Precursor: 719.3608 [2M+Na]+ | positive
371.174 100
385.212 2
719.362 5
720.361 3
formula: C19H25FN2O3
instrument: Bruker timsTOF Pro 2
collision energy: 20 eV
ccs: 266.5
